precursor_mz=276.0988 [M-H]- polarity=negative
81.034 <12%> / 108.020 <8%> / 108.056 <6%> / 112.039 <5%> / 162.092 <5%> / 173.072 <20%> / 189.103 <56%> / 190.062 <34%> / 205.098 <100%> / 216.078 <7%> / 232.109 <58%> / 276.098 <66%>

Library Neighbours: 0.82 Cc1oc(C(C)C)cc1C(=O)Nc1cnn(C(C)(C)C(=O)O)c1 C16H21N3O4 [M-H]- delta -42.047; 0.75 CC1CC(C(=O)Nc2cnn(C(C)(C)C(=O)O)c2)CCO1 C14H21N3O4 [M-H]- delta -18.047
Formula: C13H15N3O4
Groups: carboxylic acid, amide, furan, pyrazole
Smiles: Cc1cc(C(=O)Nc2cnn(C(C)(C)C(=O)O)c2)co1
Instrument: Bruker timsTOF Pro 2
Collision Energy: stepped 20/40/60 eV
Ccs: 176.1
